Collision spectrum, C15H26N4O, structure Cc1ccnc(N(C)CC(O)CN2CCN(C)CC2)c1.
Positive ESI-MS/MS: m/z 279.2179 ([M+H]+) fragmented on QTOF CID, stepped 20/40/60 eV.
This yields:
(92.050;11) C6H6N+
(135.092;52) C8H11N2+
(149.108;4) C9H13N2+
(157.134;3) C8H17N2O+
(161.108;5) C10H13N2+
(179.119;100) C10H15N2O+
(261.208;6) C15H25N4+
(279.219;27) C15H27N4O+
Collision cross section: 164.2
